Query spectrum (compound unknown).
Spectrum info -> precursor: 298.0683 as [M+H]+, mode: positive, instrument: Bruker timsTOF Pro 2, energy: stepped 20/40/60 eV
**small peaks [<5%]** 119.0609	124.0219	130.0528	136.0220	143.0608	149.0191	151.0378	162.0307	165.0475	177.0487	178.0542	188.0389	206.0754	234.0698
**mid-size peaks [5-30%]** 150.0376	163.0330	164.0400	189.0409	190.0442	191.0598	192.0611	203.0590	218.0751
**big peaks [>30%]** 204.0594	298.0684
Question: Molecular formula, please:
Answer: C12H15N3O2S2
Question: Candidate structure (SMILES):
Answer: c12nc(C)nc(N3CC(S(C)(=O)=O)C3)c1c(C)cs2
